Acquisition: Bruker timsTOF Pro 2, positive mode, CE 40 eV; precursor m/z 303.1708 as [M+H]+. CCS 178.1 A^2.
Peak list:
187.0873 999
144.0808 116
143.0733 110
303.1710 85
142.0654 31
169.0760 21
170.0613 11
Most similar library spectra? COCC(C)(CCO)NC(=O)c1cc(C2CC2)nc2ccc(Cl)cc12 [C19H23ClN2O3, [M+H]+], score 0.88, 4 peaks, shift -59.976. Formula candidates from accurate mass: C17H22N2O3 (+1.6 ppm), C14H23FN2O4 (-2.2 ppm), C15H21F3N2O (+9.7 ppm); 21 CHNOPSFCl formulas within 10 ppm. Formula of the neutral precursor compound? C17H22N2O3. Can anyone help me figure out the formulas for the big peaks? 187.0873 C11H11N2O+; 144.0808 C10H10N+; 143.0733 C10H9N+; 142.0654 C10H8N+. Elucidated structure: COCC(C)(CCO)NC(=O)c1ccc2nc(C)ccc2c1.
